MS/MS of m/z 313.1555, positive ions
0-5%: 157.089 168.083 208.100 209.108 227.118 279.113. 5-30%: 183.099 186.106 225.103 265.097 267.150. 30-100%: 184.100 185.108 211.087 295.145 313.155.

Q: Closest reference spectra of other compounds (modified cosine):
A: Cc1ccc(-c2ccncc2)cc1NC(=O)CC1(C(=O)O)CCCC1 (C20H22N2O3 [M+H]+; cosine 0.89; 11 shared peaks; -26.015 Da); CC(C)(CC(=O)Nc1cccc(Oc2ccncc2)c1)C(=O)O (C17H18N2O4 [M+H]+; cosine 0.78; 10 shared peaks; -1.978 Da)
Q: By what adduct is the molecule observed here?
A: [M+H]+
Q: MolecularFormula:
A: C18H20N2O3
Q: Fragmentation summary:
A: 295.145 C18H19N2O2+; 267.150 C17H19N2O+; 265.097 C16H13N2O2+; 227.118 C14H15N2O+; 225.103 C14H13N2O+; 211.087 C13H11N2O+; 185.108 C12H13N2+; 184.100 C12H12N2+
Q: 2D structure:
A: Cc1ccc(-c2ccncc2)cc1NC(=O)CC(C)(C)C(=O)O
Q: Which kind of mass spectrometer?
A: Bruker timsTOF Pro 2
Q: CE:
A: 40 eV
Q: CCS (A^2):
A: 182.5
